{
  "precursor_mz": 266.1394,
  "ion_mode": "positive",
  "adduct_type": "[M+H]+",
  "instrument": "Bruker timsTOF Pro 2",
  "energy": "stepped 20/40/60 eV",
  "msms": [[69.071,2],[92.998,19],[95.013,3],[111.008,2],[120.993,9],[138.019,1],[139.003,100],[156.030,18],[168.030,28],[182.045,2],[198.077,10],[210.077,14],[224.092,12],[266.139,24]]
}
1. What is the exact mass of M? 265.1314
2. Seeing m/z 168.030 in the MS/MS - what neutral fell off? C7H14
3. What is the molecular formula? C14H19NO4
4. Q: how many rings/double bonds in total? 6
5. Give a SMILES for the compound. CC1CC1CN(C(=O)c1cc(C(=O)O)co1)C(C)C
